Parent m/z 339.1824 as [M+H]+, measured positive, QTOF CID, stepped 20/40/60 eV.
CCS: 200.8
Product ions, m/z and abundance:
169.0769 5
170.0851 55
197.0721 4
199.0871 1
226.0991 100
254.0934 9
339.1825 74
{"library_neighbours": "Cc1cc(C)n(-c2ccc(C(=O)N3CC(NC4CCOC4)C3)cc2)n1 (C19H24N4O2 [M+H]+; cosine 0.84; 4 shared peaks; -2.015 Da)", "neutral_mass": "338.1743", "formula": "C19H22N4O2", "neutral_losses": "C5H11N (piperidine) to 254.0934", "smiles": "O=C(NCC(=O)N1CCCCC1)c1ccc(Nc2ccncc2)cc1"}
